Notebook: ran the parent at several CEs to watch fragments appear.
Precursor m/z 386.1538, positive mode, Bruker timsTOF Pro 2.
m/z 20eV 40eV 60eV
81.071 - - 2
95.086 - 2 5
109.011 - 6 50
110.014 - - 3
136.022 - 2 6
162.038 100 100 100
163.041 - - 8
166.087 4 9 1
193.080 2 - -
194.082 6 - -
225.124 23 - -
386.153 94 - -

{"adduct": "[M+H]+", "fragments": "225.124 C11H17N2O3+; 162.038 C9H8NS+", "formula": "C20H23N3O3S", "smiles": "CC(c1nc2ccccc2s1)N(C)C(=O)CN1C(=O)CC2(CCCC2)C1=O"}
